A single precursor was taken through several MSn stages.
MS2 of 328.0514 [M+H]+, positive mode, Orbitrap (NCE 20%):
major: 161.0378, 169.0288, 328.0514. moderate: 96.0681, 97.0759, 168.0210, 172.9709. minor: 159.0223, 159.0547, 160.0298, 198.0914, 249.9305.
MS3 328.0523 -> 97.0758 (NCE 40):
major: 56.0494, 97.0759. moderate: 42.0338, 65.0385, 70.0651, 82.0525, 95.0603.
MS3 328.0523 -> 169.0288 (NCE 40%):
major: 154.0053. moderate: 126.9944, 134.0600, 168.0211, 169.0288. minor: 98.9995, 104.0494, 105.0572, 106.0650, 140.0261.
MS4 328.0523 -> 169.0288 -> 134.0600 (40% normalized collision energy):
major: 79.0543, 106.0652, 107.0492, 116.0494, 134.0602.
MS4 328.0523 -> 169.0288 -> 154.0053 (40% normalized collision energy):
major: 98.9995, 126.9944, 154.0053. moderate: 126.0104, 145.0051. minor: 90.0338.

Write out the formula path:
C13H15ClN3O3S+ -(C8H6ClNO3S)-> C5H9N2+
1. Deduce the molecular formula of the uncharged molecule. C13H14ClN3O3S
2. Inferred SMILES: Cc1n[nH]c(C)c1S(=O)(=O)N1CCOc2ccc(Cl)cc21
3. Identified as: 6-chloro-4-[(3,5-dimethyl-1H-pyrazol-4-yl)sulfonyl]-3,4-dihydro-2H-1,4-benzoxazine
